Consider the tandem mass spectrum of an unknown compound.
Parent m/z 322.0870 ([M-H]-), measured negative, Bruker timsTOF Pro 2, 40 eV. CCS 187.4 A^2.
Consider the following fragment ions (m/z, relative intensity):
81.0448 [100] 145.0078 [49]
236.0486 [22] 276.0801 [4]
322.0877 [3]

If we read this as [M-H]-, the neutral should be 322.0870 + 1.0073 = 323.0943 Da.
64 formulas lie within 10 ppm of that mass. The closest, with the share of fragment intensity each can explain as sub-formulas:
C12H11F2N7O2 +0.1 ppm, 100%
C14H17N3O4S +0.9 ppm, 100%
C9H15ClF5N5 +2.0 ppm, 100%
C7H14F5N7S -2.7 ppm, 100%
C11H15F2N3O6 +4.3 ppm, 100%
Explained-intensity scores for C14H17N3O4S and C12H11F2N7O2 are indistinguishable; the molecular formula is C14H17N3O4S (+0.9 ppm, RDBE 8).
Which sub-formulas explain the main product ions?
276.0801 C13H14N3O2S-, loss of formic acid (or H2O + CO) (CH2O2)
236.0486 C10H10N3O2S-, loss of C4H6O2
145.0078 C4H5N2O2S-, loss of C10H11NO2
81.0448 C4H5N2-, loss of C10H11NO4S
Structural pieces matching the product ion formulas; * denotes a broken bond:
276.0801 *C(C)(C)c1ccc(NS(=O)(=O)c2ccn(C)n2)cc1
236.0486 *c1ccc(NS(=O)(=O)c2ccn(C)n2)cc1
145.0078 *S(=O)(=O)c1ccn(C)n1
81.0448 *c1ccn(C)n1
What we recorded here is 2-methyl-2-[4-(1-methyl-1H-pyrazole-3-sulfonamido)phenyl]propanoic acid, with formula C14H17N3O4S and SMILES Cn1ccc(S(=O)(=O)Nc2ccc(C(C)(C)C(=O)O)cc2)n1.
